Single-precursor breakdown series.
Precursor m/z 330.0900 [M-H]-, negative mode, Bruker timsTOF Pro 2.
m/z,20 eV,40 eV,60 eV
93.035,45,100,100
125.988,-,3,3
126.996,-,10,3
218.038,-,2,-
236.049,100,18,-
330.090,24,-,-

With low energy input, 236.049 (C12H11ClNO2-) is the prominent product ion; with high energy input, 93.035 (C6H5O-) is.
Which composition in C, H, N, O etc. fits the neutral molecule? C18H18ClNO3. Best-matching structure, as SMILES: O=C(c1cc(Cl)ccc1O)N1CCC(Oc2ccccc2)CC1.
